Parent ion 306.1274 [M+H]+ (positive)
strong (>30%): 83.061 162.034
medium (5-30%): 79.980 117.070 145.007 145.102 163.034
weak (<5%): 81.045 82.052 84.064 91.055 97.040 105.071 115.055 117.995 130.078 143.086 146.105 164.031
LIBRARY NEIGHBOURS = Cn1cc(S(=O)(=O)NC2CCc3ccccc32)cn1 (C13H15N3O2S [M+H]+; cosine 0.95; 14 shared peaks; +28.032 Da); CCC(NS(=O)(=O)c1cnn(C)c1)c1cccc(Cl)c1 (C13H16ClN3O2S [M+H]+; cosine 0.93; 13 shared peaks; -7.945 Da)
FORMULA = C15H19N3O2S
SMILES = Cn1cc(S(=O)(=O)NC2CC(C)(C)c3ccccc32)cn1
INSTRUMENT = Bruker timsTOF Pro 2
COLLISION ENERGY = 40 eV
CCS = 171.2
